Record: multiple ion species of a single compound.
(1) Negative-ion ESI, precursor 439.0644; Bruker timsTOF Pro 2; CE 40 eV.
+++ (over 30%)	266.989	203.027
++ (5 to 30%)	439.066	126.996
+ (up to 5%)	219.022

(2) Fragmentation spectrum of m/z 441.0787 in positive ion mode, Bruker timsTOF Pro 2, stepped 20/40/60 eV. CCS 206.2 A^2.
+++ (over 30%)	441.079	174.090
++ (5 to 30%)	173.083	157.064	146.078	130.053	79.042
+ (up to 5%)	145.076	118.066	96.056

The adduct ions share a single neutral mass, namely 440.0717 from 439.0644 as [M-H]-; 440.0714 from 441.0787 as [M+H]+.
Determine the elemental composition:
C21H17ClN4O3S
Which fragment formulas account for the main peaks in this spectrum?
from the [M+H]+ precursor, 173.083 C9H9N4+, 96.056 C4H6N3+, 79.042 C5H5N+
Top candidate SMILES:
Cc1c(-c2ccncc2)n[nH]c1NS(=O)(=O)c1ccc(Oc2cccc(Cl)c2)cc1
